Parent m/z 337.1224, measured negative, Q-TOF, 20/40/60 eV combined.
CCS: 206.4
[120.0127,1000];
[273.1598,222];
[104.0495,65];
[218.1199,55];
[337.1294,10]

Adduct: [M-H]-
Neutral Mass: 338.1300
Candidate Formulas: C16H22N2O4S (-1.0 ppm), C9H16F6N6O (+2.1 ppm), C13H20F2N2O6 (+2.2 ppm), C17H23FN2S2 (+3.0 ppm), C9H22ClF3N6S (+8.7 ppm); 67 CHNOPSFCl formulas within 10 ppm
Formula: C16H22N2O4S
Fragments: 218.1199 C13H16NO2-; 120.0127 C3H6NO2S-; 104.0495 C7H6N-
Groups: amide; sulfonamide; benzene ring
Name: N-(4-{[(prop-2-en-1-yl)sulfamoyl]methyl}phenyl)oxane-4-carboxamide
Smiles: C=CCNS(=O)(=O)Cc1ccc(NC(=O)C2CCOCC2)cc1
